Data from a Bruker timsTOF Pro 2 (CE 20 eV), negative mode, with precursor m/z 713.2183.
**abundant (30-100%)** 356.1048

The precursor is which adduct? [2M-H]-. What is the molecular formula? C18H16FN3O4. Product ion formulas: 356.1048 C18H15FN3O4-.
